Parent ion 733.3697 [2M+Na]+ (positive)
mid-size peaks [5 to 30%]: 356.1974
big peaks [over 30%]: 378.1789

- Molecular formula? C20H25N3O3
- MS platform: Bruker timsTOF Pro 2
- Collision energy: 20 eV
- Collision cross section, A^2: 265.5
